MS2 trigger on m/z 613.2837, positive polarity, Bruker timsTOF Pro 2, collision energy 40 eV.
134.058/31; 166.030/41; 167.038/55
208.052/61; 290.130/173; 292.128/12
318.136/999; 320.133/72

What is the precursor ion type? [2M+Na]+. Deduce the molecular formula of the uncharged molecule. C13H21N5OS. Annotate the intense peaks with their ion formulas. 318.136 C13H21N5NaOS+, 167.038 C6H7N4S+, 166.030 C6H9NNaOS+, 134.058 C6H9NNaO+. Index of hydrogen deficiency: 6. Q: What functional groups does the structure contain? lactam, thioether. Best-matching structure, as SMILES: O=C1NCCCCC1Sc1nnnn1C1CCCCC1. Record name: 3-[(1-cyclohexyl-1H-1,2,3,4-tetrazol-5-yl)sulfanyl]azepan-2-one.
